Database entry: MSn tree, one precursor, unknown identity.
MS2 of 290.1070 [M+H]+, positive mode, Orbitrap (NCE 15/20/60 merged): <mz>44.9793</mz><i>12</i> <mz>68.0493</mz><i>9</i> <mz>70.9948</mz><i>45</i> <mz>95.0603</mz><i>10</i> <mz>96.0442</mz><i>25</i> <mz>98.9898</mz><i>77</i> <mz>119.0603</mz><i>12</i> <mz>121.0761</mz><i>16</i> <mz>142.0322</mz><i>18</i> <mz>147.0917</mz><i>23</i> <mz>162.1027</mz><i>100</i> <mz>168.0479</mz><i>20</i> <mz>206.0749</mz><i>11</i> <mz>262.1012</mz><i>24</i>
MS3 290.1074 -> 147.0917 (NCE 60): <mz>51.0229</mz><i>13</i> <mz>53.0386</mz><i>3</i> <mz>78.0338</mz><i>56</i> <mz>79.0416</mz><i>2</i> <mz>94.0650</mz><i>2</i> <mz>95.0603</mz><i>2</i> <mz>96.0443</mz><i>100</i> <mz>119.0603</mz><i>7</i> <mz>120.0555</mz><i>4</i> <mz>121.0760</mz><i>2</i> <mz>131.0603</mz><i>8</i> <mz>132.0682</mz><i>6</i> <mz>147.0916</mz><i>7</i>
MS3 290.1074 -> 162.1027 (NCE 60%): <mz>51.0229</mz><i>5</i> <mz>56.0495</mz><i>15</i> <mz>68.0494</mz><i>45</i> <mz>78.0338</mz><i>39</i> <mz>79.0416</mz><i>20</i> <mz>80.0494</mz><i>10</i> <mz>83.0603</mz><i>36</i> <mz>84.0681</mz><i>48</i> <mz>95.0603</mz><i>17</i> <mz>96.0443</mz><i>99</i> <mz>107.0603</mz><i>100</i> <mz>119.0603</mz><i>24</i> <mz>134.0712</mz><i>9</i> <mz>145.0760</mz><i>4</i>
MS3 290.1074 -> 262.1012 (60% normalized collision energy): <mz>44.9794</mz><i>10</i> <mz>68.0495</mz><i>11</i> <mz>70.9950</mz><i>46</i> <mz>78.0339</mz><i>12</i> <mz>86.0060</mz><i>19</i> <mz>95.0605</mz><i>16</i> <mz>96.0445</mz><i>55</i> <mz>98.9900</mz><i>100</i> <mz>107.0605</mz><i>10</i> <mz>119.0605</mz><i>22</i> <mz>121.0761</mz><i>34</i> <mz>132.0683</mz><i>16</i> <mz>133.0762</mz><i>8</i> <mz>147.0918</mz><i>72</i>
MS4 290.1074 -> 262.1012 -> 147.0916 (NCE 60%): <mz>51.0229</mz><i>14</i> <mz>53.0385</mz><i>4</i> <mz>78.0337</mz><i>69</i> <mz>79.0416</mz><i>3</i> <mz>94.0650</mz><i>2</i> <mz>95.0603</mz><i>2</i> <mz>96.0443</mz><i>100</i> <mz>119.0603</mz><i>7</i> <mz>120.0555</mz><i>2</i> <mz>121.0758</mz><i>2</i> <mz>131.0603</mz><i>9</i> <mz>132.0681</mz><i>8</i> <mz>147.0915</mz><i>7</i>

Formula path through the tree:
C13H16N5OS+ -(C4H5N3OS)-> C9H11N2+
C13H16N5OS+ -(C4H4N2OS)-> C9H12N3+
C13H16N5OS+ -(N2)-> C13H16N3OS+ -(C4H5NOS)-> C9H11N2+
{"formula": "C13H15N5OS", "smiles": "C(=O)(c1snnc1C)N1CCN(c2ccccn2)CC1"}
